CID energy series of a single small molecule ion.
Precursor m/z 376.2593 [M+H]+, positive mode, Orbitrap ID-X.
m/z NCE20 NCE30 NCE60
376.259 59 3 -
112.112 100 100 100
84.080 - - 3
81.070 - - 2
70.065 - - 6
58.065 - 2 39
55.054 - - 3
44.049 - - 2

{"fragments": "112.112 C7H14N+, 58.065 C3H8N+", "formula": "C21H33N3O3", "smiles": "C1(CN2CCN(C(=O)Cc3cc(OC)ccc3OC)CC2)CCCCN1C"}
